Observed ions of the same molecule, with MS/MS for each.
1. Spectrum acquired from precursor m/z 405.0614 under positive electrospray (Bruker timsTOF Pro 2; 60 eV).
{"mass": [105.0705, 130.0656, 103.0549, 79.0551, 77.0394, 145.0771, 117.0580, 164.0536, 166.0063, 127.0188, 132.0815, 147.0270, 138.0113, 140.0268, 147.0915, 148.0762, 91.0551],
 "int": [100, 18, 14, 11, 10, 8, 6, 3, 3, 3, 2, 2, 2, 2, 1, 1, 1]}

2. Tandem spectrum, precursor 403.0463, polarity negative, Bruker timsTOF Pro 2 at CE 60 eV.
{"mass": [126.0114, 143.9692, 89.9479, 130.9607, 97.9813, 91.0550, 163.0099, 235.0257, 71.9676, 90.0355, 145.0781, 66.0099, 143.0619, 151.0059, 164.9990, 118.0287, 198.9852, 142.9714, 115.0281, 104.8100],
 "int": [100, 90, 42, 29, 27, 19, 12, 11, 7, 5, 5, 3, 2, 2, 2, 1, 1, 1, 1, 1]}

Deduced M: 404.0541 from 405.0614 as [M+H]+; 404.0536 from 403.0463 as [M-H]-.
Q: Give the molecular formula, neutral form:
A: C18H17ClN4OS2
Q: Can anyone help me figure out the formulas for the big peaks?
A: from the [M-H]- precursor, 143.9692 C3H2N3S2-; 126.0114 C6H5ClN-; 97.9813 C2N3S-; 91.0550 C7H7-; 71.9676 C2OS-
Q: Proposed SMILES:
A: O=C(CSc1nnc(NCCc2ccccc2)s1)Nc1ccccc1Cl
